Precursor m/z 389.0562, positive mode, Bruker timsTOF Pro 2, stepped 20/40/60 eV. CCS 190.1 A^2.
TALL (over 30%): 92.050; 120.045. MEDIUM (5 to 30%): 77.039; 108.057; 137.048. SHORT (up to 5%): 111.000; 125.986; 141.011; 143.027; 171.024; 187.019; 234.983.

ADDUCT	[M+NH4]+
FORMULA	C15H14ClNO6S
SMILES	COc1cc(S(=O)(=O)Nc2cccc(C(=O)O)c2)c(OC)cc1Cl
NAME	3-(4-chloro-2,5-dimethoxybenzenesulfonamido)benzoic acid
